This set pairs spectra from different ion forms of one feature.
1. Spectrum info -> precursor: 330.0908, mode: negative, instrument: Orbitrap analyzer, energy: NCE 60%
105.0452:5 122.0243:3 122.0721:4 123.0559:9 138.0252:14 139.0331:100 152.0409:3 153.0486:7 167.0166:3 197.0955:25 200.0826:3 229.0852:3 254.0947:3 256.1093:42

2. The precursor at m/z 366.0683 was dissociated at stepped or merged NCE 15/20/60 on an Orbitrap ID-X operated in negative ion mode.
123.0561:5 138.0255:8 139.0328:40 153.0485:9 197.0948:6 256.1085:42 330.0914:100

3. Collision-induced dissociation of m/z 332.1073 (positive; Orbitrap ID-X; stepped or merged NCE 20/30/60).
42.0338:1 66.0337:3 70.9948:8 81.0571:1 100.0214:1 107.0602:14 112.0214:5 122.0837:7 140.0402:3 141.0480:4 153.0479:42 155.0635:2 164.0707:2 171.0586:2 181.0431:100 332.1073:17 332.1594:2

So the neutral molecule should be 331.0981 from 330.0908 as [M-H]-, 331.0989 from 366.0683 as [M+Cl]-, 331.1000 from 332.1073 as [M+H]+.
formula: C16H17N3O3S
fragments: from the [M+Cl]- precursor, 330.0914 C16H16N3O3S-, 153.0485 C7H9N2S-, 138.0255 C6H6N2S-
smiles: COC(=O)c1cccc(NC(=O)CSc2cc(C)nc(C)n2)c1
